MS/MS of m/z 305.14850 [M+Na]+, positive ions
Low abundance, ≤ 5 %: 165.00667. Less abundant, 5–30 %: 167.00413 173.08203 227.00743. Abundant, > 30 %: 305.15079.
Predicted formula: C15H18N6. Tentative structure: N(c1ccc2nnc(-c3ccccn3)n2n1)C(CC)CC. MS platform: Orbitrap ID-X. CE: NCE 20.
